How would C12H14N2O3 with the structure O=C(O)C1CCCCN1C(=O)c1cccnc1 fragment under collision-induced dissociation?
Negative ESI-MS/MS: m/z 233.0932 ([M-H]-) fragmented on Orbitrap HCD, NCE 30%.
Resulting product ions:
m/z,Abund,Annotation
82.0661,2,C5H8N-
110.0611,43,C6H8NO-
159.0927,3,C10H11N2-
187.0876,100,C11H11N2O-
189.1032,71,C11H13N2O-
233.0930,11,C12H13N2O3-
